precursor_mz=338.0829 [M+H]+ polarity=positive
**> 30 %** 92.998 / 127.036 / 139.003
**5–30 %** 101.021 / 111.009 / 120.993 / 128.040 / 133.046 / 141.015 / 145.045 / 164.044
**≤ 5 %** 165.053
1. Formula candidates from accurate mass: C16H13F2NO5 (-1.6 ppm), C17H14F3NOS (+2.4 ppm), C17H17F2NS2 (-4.2 ppm), C19H13ClFN3 (-7.7 ppm), C13H17ClFNO6 (+8.2 ppm); 90 CHNOPSFCl formulas within 10 ppm
2. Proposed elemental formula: C16H13F2NO5
3. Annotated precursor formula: C16H14F2NO5+
4. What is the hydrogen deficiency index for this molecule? 10
5. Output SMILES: O=C(O)c1coc(C(=O)NC2CCOC2c2ccc(F)c(F)c2)c1
6. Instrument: Bruker timsTOF Pro 2
7. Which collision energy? 60 eV
8. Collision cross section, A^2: 177.2
